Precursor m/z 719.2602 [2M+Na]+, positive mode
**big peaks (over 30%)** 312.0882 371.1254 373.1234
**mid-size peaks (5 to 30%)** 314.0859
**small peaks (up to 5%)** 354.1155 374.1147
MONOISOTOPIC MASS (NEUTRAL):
348.1353
Molecular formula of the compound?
C17H21ClN4O2
PRECURSOR_FORMULA:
C34H42Cl2N8NaO4+
Instrument:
Bruker timsTOF Pro 2
Collision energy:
60 eV
CCS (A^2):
245.0
